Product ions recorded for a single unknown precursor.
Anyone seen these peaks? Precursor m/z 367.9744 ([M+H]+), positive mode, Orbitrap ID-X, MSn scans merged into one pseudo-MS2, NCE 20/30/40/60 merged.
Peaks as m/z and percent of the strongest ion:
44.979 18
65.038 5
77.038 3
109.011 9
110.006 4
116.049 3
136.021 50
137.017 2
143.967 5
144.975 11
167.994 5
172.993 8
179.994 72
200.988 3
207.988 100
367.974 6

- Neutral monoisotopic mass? 366.9675
- Precursor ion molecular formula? C14H11ClN3OS3+
- Formula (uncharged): C14H10ClN3OS3
- How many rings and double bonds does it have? 11
- Moieties: amide; thioether; benzene ring; thiophene; thiazole; aryl chloride
- Propose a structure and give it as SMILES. O=C(CSc1nc2ccccc2s1)NN=Cc1ccc(Cl)s1
